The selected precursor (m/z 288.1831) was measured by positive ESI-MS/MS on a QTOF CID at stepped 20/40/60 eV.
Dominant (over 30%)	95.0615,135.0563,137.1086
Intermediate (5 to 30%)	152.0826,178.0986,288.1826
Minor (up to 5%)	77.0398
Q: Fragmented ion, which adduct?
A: [M+H]+
Q: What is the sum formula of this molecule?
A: C15H21N5O
Q: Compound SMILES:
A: CC(NC(=O)c1cc2n(n1)CCC2)c1cnn(C(C)C)c1
Q: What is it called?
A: N-{1-[1-(propan-2-yl)-1H-pyrazol-4-yl]ethyl}-4H,5H,6H-pyrrolo[1,2-b]pyrazole-2-carboxamide
